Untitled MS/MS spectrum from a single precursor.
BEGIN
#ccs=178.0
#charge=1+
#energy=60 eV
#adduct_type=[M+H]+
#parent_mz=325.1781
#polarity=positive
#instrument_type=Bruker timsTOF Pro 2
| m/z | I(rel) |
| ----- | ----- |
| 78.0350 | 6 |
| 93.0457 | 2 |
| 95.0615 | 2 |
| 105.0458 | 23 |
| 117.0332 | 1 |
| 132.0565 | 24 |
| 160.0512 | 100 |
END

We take [M+H]+, so the intact neutral weighs 325.1781 - 1.0073 = 324.1708 Da.
The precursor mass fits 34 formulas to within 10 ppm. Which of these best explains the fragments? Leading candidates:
C14H21FN6O2 -0.6 ppm, 100%
C15H25N4O2P -2.1 ppm, 100%
C17H20N6O +3.0 ppm, 100%
C16H24N2O5 +7.1 ppm, 100%
C14H24N6OS -7.4 ppm, 100%
Tied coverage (C17H20N6O / C16H24N2O5). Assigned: C17H20N6O | +3.0 ppm | RDBE 11
Which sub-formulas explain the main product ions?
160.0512 C8H6N3O+, loss of C9H15N3
132.0565 C7H6N3+, loss of C10H15N3O
105.0458 C6H5N2+, loss of C11H16N4O
78.0350 C5H4N+, loss of C12H17N5O
Answer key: 3-(5-methyl-1H-pyrazol-3-yl)-1-{5-methylpyrazolo[1,5-a]pyrimidine-3-carbonyl}piperidine (C17H20N6O); SMILES Cc1ccn2ncc(C(=O)N3CCCC(c4cc(C)[nH]n4)C3)c2n1
